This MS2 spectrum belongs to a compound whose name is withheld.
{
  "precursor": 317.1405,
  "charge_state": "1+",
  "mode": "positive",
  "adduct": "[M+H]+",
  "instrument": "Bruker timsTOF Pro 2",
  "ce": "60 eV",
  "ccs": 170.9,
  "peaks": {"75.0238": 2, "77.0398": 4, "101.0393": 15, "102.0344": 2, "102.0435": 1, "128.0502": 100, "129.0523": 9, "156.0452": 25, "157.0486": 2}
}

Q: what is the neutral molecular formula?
C19H16N4O
Calc. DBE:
14
Substructures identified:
amide, benzene ring, pyridine, imidazole
Assigned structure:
CCn1c(NC(=O)c2cccc3cccnc23)nc2ccccc21
